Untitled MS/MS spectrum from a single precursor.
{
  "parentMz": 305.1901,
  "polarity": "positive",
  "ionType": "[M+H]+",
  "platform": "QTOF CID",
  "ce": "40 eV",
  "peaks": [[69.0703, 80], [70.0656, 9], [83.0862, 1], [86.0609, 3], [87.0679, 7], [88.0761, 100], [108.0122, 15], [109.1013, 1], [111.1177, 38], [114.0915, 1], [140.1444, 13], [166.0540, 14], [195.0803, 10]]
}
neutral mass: 304.1821
precursor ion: C14H29N2O3S+
formula: C14H28N2O3S
groups: secondary amine; sulfonamide; morpholine
smiles: CC1CCCC(NCCS(=O)(=O)N2CCOCC2)C1C
